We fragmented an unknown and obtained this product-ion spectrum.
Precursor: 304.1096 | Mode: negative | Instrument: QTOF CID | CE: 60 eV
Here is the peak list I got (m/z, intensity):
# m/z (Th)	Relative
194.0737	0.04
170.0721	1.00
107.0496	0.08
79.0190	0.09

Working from [M-H]-: M = 304.1096 + 1.0073 = 305.1169 Da.
formula_candidates=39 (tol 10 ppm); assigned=C18H15N3O2; error=+1.5 ppm; rdbe=13
Key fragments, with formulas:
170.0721 C10H8N3-, loss of C8H6O2
107.0496 C7H7O-, loss of C11H7N3O
79.0190 C5H3O-, loss of C13H11N3O
We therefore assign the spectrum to O=C(Nc1ccc(-c2ncccn2)cc1)c1ccoc1C1CC1, a compound of formula C18H15N3O2.
